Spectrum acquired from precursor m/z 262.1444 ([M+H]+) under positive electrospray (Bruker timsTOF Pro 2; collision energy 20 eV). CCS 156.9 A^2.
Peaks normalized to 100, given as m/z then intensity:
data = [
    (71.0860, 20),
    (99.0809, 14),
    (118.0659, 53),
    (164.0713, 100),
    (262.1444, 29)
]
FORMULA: C15H19NO3
SMILES: CC(C)C(C)C(=O)N1CC(C(=O)O)c2ccccc21
